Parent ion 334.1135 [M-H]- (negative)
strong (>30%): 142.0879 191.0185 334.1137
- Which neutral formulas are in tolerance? C12H16F3N5O3 (+0.8 ppm), C14H20ClF2N3O2 (-1.3 ppm), C13H25Cl2F2NO2 (-6.8 ppm); 58 CHNOPSFCl formulas within 10 ppm
- Formula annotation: C12H16F3N5O3
- Give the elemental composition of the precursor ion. C12H15F3N5O3-
- Annotated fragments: 191.0185 C5H2F3N4O-; 142.0879 C7H12NO2-
- Predicted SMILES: CC1CN(C(=O)NCc2nc(C(F)(F)F)n[nH]2)CCC1C(=O)O
- Instrument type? Bruker timsTOF Pro 2
- Collision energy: 20/40/60 eV combined
- Collision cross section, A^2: 167.8
